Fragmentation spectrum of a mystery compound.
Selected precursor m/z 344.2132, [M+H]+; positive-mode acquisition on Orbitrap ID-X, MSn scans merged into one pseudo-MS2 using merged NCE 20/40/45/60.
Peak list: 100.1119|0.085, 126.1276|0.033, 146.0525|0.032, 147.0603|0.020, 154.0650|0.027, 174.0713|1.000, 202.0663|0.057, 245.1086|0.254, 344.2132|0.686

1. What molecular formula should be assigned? C20H26FN3O
2. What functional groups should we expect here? amide, tertiary amine, benzene ring, piperidine, aryl fluoride
3. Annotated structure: CC1CCCCN1CCNC(=O)Cc1cccn1-c1ccc(F)cc1
4. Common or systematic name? 2-[1-(4-FLUOROPHENYL)-1H-PYRROL-2-YL]-N-[2-(2-METHYLPIPERIDIN-1-YL)ETHYL]ACETAMIDE
